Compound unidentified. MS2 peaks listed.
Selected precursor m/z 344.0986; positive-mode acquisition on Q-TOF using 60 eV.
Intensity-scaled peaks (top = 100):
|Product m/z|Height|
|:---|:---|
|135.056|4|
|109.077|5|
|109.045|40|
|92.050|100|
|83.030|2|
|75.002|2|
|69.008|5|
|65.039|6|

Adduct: [M+H]+
Neutral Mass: 343.0903
Precursor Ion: C16H15FN5OS+
Fragments: 135.056 C7H7N2O+; 109.077 C6H9N2+; 109.045 C7H6F+; 92.050 C6H6N+; 69.008 C2HN2O+
Diagnostic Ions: 109.045 = fluorobenzyl
Formula: C16H14FN5OS
Rdbe: 12
Groups: urea; benzene ring; pyridine; aryl fluoride
Name: 3-{5-[(4-fluorophenyl)methyl]-1,3,4-thiadiazol-2-yl}-1-[(pyridin-2-yl)methyl]urea
Smiles: O=C(NCc1ccccn1)Nc1nnc(Cc2ccc(F)cc2)s1
